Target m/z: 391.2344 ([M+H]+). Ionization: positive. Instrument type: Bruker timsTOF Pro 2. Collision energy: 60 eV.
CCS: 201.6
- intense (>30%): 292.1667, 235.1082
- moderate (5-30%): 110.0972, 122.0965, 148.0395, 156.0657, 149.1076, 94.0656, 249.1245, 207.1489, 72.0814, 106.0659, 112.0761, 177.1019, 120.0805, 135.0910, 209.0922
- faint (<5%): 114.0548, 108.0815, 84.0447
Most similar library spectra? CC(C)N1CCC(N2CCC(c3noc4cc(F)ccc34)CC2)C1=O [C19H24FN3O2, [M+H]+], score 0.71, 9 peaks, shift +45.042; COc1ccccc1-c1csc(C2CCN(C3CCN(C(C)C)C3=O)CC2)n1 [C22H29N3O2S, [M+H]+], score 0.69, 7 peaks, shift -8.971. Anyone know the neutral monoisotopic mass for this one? 390.2267. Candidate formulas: C20H30N4O4 (+1.1 ppm), C13H27FN10O3 (+5.0 ppm), C18H29F3N4O2 (+7.3 ppm), C25H30N2O2 (-9.2 ppm), C13H30ClF3N8 (+9.5 ppm); 47 CHNOPSFCl formulas within 10 ppm. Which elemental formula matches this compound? C20H30N4O4. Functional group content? amide; lactam; tertiary amine; piperidine; morpholine. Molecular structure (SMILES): CC(C)N1CCC(N2CCC(c3ncc(C(=O)N4CCOCC4)o3)CC2)C1=O.
